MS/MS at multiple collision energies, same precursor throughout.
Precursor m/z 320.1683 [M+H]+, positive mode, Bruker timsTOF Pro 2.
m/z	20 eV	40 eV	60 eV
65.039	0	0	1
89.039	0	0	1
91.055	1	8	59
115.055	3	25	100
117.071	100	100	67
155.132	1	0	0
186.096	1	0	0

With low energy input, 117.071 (C9H9+) is the prominent product ion; with high energy input, 115.055 (C9H7+) is.
Fragments	117.071 C9H9+, 115.055 C9H7+, 91.055 C7H7+
Formula	C18H25NO2S
Smiles	CC1CCN(C(=O)C(C)S(=O)CC=Cc2ccccc2)CC1
Name	1-(4-methylpiperidin-1-yl)-2-(3-phenylprop-2-ene-1-sulfinyl)propan-1-one
